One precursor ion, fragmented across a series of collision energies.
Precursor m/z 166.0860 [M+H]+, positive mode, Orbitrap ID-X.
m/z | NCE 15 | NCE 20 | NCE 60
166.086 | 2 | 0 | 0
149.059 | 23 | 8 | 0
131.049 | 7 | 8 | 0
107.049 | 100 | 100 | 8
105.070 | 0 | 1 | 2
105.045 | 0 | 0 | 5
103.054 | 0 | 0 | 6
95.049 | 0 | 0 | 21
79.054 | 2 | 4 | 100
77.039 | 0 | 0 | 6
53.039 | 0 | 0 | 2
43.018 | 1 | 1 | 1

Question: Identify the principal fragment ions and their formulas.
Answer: 149.059 C9H9O2+, 79.054 C6H7+
Question: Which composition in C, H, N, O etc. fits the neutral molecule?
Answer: C9H11NO2
Question: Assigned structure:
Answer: NC(CC(=O)O)c1ccccc1
